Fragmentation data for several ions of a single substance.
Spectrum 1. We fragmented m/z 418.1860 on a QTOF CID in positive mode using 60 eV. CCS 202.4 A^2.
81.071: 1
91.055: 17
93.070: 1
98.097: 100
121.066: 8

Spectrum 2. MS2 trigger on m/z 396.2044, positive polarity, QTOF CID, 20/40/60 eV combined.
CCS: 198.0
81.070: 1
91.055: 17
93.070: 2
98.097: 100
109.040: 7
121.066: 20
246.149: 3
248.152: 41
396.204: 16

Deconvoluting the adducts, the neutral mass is 395.1968 from 418.1860 as [M+Na]+, 395.1971 from 396.2044 as [M+H]+.
Formula	C21H25N5O3
Fragments	from the [M+Na]+ precursor, 121.066 C8H9O+; 98.097 C6H12N+; 91.055 C7H7+
Smiles	o1nc(C2CCCCCN2C(=O)Cc2ccccc2OC)nc1-c1cnn(C)c1
